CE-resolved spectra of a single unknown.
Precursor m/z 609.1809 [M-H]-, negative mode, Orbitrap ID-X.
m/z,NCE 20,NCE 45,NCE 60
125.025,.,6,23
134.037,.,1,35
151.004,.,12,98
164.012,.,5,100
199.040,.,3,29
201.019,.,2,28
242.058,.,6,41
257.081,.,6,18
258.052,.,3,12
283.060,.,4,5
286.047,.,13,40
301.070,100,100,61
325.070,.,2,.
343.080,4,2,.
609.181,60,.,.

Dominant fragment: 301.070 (C16H13O6-) at low energy, 164.012 (C8H4O4-) at high energy.
What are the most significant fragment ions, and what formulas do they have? 301.070 C16H13O6-; 286.047 C15H10O6-; 258.052 C14H10O5-; 257.081 C15H13O4-; 242.058 C14H10O4-; 201.019 C11H5O4-; 164.012 C8H4O4-; 151.004 C7H3O4-
What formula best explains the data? C28H34O15
Connectivity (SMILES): COc1ccc(C2CC(=O)c3c(O)cc(OC4OC(CO)C(O)C(O)C4OC4OC(C)C(O)C(O)C4O)cc3O2)cc1O
Common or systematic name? Neohesperidin
